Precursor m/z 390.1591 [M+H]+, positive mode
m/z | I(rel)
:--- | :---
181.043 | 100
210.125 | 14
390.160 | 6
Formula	C20H24ClN3O3
Smiles	O=C(CCc1nc(C2CCCC2)no1)NC1CCCOc2cc(Cl)ccc21
Instrument	Bruker timsTOF Pro 2
Collision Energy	20 eV
Ccs	200.9
